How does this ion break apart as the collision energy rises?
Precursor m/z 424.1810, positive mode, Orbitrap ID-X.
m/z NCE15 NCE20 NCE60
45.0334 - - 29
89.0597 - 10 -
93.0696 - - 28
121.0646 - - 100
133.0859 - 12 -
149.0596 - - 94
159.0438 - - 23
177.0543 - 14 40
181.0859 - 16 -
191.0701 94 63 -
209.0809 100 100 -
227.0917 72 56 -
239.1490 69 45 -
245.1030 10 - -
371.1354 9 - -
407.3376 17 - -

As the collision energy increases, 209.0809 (C11H13O4+) gives way to 121.0646 (C8H9O+) as the dominant ion.
1. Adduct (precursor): [M+NH4]+
2. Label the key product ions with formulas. 245.1030 C11H17O6+; 227.0917 C11H15O5+; 209.0809 C11H13O4+; 191.0701 C11H11O3+; 181.0859 C10H13O3+; 177.0543 C10H9O3+; 159.0438 C10H7O2+; 149.0596 C9H9O2+
3. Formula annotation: C17H26O11
4. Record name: Shanzhiside methyl ester
5. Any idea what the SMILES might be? COC(=O)C1=COC(OC2OC(CO)C(O)C(O)C2O)C2C1C(O)CC2(C)O
